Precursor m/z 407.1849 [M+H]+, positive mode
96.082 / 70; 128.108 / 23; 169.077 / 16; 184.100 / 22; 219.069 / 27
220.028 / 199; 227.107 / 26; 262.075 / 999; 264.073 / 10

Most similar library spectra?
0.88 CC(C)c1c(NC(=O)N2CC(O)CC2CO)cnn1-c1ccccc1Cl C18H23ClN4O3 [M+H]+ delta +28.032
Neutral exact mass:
406.1772
Which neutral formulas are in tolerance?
C20H27ClN4O3 (+1.1 ppm), C26H27FOS (+2.4 ppm), C18H31FN2O3S2 (+4.0 ppm); 135 CHNOPSFCl formulas within 10 ppm
Based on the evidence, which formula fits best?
C20H27ClN4O3
Determine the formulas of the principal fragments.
262.075 C13H13ClN3O+; 220.028 C10H7ClN3O+; 96.082 C6H10N+
Which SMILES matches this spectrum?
COCC1(O)CCN(C(=O)Nc2cnn(-c3ccccc3Cl)c2C(C)C)CC1
Instrument:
Bruker timsTOF Pro 2
CE:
40 eV
CCS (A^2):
203.7
